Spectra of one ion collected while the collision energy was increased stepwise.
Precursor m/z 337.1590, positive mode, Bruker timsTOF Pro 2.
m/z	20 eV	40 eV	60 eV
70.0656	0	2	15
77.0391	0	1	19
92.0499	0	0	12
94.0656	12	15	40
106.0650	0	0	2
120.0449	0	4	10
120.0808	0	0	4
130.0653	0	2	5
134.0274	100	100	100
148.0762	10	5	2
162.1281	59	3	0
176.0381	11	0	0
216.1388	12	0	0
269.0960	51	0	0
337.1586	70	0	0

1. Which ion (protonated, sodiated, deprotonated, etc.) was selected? [M+H]+
2. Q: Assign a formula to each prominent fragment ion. 269.0960 C12H17N2O3S+; 216.1388 C14H18NO+; 176.0381 C6H10NO3S+; 162.1281 C11H16N+; 148.0762 C9H10NO+; 134.0274 C4H8NO2S+; 120.0449 C7H6NO+; 94.0656 C6H8N+
3. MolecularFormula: C17H24N2O3S
4. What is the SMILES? O=C(CCN1CCCS1(=O)=O)N(c1ccccc1)C1CCCC1
